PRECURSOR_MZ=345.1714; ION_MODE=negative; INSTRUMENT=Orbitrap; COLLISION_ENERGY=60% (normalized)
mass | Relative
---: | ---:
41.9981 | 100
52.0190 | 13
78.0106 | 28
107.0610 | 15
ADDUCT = [M-H]-
FORMULA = C21H22N4O
PRECURSOR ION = C21H21N4O-
GROUPS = amide, benzene ring, pyridine, pyrazole
SMILES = Cc1ccc(CC(NC(=O)c2n[nH]c3c2CCC3)c2ccccn2)cc1
